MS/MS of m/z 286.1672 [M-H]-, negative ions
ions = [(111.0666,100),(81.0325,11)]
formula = C15H21N5O
fragments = 111.0666 C4H7N4-
rdbe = 8
groups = urea; benzene ring
smiles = Cc1cccc(C(C)NC(=O)N(C)Cc2nnc[nH]2)c1C
instrument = Bruker timsTOF Pro 2
collision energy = stepped 20/40/60 eV
ccs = 191.4
